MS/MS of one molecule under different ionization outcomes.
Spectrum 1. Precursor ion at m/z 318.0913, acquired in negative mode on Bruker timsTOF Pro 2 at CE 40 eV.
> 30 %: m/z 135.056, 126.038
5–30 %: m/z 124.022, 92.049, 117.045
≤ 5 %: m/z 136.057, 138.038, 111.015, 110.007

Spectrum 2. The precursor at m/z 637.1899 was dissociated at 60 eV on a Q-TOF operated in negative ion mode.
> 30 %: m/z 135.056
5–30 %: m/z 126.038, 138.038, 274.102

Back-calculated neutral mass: 319.0986 from 318.0913 as [M-H]-, 319.0986 from 637.1899 as [2M-H]-.
Molecular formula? C15H17N3O3S. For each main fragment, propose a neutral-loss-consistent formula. from the [2M-H]- precursor, 274.102 C14H16N3OS-, 138.038 C7H8NS-, 135.056 C7H7N2O-, 126.038 C6H8NS-. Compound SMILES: CCc1cnc(CCNC(=O)c2ccc(C(=O)O)c(C)n2)s1.
